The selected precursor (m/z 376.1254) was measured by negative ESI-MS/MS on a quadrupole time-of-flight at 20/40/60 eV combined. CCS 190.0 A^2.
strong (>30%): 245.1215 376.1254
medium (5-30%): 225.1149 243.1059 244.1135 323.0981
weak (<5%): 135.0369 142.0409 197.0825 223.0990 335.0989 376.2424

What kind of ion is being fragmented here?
[M-H]-
Formula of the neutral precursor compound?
C17H20FN5O2S
Notes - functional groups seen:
aniline nitrogen, nitrile, sulfonamide, benzene ring, aryl fluoride
Structure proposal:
N#CCCCS(=O)(=O)Nc1ccc(F)c(-c2nnc3n2CCCCC3)c1
